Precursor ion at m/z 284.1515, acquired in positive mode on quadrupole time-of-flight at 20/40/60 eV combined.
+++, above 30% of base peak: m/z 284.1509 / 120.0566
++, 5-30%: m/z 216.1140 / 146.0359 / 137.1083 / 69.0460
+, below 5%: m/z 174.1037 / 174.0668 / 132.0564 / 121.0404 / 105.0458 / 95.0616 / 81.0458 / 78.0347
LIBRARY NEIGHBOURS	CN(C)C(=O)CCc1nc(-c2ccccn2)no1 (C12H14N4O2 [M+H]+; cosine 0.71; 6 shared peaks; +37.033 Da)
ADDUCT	[M+H]+
FORMULA	C15H17N5O
PRECURSOR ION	C15H18N5O+
FRAGMENTS	216.1140 C12H14N3O+, 146.0359 C7H4N3O+, 137.1083 C8H13N2+, 120.0566 C6H6N3+, 69.0460 C3H5N2+
SMILES	CC(C)CC(c1nc(-c2ccncc2)no1)n1ccnc1
